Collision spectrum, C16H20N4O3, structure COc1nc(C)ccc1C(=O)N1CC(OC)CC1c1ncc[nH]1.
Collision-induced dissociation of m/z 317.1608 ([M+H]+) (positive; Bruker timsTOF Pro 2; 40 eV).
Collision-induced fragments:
92.0499:13[C6H6N+] 94.0656:4[C6H8N+] 119.0607:31[C7H7N2+] 120.0448:10[C7H6NO+] 150.0553:100[C8H8NO2+]
